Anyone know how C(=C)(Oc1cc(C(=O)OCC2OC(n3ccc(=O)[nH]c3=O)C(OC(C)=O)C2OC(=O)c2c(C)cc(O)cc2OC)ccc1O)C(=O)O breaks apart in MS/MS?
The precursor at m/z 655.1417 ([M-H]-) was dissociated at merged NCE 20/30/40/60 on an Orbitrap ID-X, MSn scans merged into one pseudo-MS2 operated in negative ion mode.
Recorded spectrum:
mz,intensity
41.998,44
65.003,50
91.019,100
109.029,29
111.020,47
122.037,38
135.045,85
137.061,38
161.024,57
179.035,81
181.050,25
205.013,25
